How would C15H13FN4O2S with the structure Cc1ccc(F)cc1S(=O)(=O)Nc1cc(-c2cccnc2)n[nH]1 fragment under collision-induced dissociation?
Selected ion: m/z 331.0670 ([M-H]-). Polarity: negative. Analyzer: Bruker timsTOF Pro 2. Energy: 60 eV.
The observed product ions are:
intense [over 30%]	109.0457
moderate [5 to 30%]	89.0392, 159.0668
faint [up to 5%]	125.0396, 127.0013, 173.0078
Ion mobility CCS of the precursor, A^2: 173.6
